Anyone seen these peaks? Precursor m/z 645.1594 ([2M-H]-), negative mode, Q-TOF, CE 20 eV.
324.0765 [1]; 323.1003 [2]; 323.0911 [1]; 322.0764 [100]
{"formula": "C15H15ClFN3O2", "precursor_ion": "C30H29Cl2F2N6O4-", "fragments": "322.0764 C15H14ClFN3O2-"}
